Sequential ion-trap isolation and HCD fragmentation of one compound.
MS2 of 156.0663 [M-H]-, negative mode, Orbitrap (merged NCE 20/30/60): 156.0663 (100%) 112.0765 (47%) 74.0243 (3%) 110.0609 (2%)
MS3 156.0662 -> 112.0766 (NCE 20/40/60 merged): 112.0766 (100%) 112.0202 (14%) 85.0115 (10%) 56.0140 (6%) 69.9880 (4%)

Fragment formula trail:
C7H10NO3- -(CO2)-> C6H10NO-
Q: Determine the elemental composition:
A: C7H11NO3
Q: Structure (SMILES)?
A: CC1CC1C(=O)NCC(=O)O
Q: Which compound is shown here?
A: 2-[(2-methylcyclopropyl)formamido]acetic acid
